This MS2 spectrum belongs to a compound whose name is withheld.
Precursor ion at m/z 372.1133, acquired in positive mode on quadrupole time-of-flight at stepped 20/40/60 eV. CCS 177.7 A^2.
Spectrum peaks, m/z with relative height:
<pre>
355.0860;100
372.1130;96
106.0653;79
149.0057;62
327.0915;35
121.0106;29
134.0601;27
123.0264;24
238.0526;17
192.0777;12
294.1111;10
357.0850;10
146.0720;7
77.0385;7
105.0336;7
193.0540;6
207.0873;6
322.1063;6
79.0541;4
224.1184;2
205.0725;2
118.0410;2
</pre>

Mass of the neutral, [M+H]+ basis: 372.1133 - 1.0073 = 371.1060 Da
10 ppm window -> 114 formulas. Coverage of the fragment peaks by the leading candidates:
C10H23ClN7O2PS 0.0 ppm, 79%
C12H20F3N5OS2 -0.3 ppm, 77%
C9H19ClFN9O2S +1.4 ppm, 83%
C11H16F3N5O6 +2.0 ppm, 79%
C17H17N5O3S +2.2 ppm, 92%
Scoring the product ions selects C17H17N5O3S (mass error +2.2 ppm, RDBE 12).
Diagnostic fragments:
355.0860 C17H15N4O3S+, loss of ammonia (H3N)
327.0915 C16H15N4O2S+, loss of formamide (or NH3 + CO) (CH3NO)
149.0057 C8H5OS+, loss of C9H13N5O2
146.0720 C8H8N3+, loss of C9H10N2O3S
134.0601 C8H8NO+, loss of C9H10N4O2S
123.0264 C7H7S+, loss of C10H11N5O3
121.0106 C7H5S+, loss of C10H13N5O3
106.0653 C7H8N+, loss of C10H10N4O3S
77.0385 C6H5+, loss of C11H13N5O3S; phenyl
Fragment-to-structure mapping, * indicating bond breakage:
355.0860 *C(=O)c1ccc(CSc2nc3nc(C)c(CC(=O)O)c(C)n3n2)cc1
327.0915 *c1ccc(CSc2nc3nc(C)c(CC(=O)O)c(C)n3n2)cc1
149.0057 *SCc1ccc(C(*)=O)cc1
134.0601 *Cc1ccc(C(N)=O)cc1
Structure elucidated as Cc1nc2nc(SCc3ccc(C(N)=O)cc3)nn2c(C)c1CC(=O)O; its formula is C17H17N5O3S.
